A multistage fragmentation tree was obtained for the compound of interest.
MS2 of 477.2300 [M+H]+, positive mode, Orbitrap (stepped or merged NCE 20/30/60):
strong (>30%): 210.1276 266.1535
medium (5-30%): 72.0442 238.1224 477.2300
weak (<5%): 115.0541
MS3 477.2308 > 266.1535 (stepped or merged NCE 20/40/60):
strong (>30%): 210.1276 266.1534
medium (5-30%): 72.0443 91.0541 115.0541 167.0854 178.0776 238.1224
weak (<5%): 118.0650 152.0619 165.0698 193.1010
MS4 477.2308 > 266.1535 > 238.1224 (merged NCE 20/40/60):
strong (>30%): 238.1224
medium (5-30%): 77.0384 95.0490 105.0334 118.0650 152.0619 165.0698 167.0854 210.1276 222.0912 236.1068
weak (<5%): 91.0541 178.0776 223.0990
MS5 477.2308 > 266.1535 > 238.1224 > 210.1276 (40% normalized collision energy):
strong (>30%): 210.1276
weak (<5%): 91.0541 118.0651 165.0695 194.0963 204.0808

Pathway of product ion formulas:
C29H34ClN2O2+ -(C11H14ClNO)-> C18H20NO+ -(C2H4)-> C16H16NO+ -(CO)-> C15H16N+
{"formula": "C29H33ClN2O2", "smiles": "C1CN(CCC(C(=O)N(C)C)(c2ccccc2)c2ccccc2)CCC1(O)c1ccc(Cl)cc1", "name": "loperamide"}
